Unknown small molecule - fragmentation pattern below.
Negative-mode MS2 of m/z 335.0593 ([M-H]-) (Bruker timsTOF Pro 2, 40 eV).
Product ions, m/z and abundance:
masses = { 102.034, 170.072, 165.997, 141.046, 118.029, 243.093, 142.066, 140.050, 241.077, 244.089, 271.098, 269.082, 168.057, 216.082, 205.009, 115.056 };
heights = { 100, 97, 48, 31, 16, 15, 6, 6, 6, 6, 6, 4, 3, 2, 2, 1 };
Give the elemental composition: C17H12N4O2S
Q: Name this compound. 3-cyano-N-(6-phenylpyridazin-3-yl)benzene-1-sulfonamide
Any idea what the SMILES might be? N#Cc1cccc(S(=O)(=O)Nc2ccc(-c3ccccc3)nn2)c1
